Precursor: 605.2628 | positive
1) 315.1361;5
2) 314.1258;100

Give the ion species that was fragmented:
[2M+Na]+
Determine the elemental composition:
C18H17N3O
Which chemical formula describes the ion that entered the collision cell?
C36H34N6NaO2+
Which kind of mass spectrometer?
Bruker timsTOF Pro 2
Energy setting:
40 eV
Collision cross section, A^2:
245.9
